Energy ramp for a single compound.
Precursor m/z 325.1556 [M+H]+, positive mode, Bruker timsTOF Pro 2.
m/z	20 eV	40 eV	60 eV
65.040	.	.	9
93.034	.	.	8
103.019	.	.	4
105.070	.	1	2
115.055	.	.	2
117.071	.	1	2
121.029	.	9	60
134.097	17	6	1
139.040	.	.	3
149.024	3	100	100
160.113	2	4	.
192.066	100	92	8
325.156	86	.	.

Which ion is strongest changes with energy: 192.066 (C10H10NO3+) at the low end, 149.024 (C8H5O3+) at the high end.
1. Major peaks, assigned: 192.066 C10H10NO3+; 149.024 C8H5O3+; 134.097 C9H12N+; 121.029 C7H5O2+
2. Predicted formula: C19H20N2O3
3. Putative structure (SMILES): O=C(O)c1ccc(C(=O)NCCN2CCc3ccccc3C2)cc1
